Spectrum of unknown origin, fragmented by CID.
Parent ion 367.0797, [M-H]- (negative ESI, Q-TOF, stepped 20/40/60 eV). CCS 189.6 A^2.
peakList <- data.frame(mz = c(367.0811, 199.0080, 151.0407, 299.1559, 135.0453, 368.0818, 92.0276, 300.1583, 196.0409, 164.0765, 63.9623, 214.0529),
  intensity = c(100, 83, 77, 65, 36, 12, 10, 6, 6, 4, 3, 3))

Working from [M-H]-: M = 367.0797 + 1.0073 = 368.0870 Da.
Mass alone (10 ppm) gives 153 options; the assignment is C16H20N2O4S2, error +1.4 ppm, RDBE 8.
With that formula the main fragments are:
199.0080 C8H7O4S-, loss of C8H12N2S
135.0453 C8H7O2-, loss of C8H12N2O2S2
92.0276 C6H4O-, loss of C10H15N2O3S2
Substructure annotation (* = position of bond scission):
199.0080 *S(=O)(=O)c1ccc(C(=O)OC)cc1
135.0453 *c1ccc(C(=O)OC)cc1
Everything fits methyl 4-{[2-(dimethylamino)-2-(thiophen-2-yl)ethyl]sulfamoyl}benzoate, C16H20N2O4S2, SMILES COC(=O)c1ccc(S(=O)(=O)NCC(c2cccs2)N(C)C)cc1.
